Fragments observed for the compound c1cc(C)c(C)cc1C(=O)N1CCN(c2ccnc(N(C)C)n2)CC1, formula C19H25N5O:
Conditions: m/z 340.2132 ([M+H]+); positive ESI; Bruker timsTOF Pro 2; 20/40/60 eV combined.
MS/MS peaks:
77.0401 / 6
79.0556 / 6
103.0553 / 6
105.0709 / 35
133.0660 / 74
206.1412 / 3
340.2139 / 100
CCS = 182.1
